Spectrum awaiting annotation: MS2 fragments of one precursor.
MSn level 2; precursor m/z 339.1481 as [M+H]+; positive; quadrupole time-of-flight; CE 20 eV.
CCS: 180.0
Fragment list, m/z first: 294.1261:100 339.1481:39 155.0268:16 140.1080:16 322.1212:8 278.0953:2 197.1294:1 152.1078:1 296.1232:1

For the [M+H]+ case the neutral comes to 339.1481 - 1.0073 = 338.1408 Da.
A 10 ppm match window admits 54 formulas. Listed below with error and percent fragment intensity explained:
C12H20F2N4O5 +1.9 ppm, 99%
C17H23ClN2O3 +3.3 ppm, 99%
C16H23N2O4P +3.8 ppm, 99%
Coverage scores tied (C17H23ClN2O3, C12H20F2N4O5); formula set to C17H23ClN2O3 (+3.3 ppm, RDBE 7).
Fragment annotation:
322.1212 C17H21ClNO3+, loss of ammonia (H3N)
294.1261 C16H21ClNO2+, loss of formamide (or NH3 + CO) (CH3NO)
155.0268 C8H8ClO+, loss of C9H16N2O2
140.1080 C8H14NO+, loss of C9H10ClNO2
Matched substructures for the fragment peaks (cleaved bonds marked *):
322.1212 *C(=O)CCC1CCCN(C(=O)COc2cccc(Cl)c2C)C1
294.1261 *CCC1CCCN(C(=O)COc2cccc(Cl)c2C)C1
155.0268 *COc1cccc(Cl)c1C
These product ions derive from Cc1c(Cl)cccc1OCC(=O)N1CCCC(CCC(N)=O)C1, molecular formula C17H23ClN2O3.
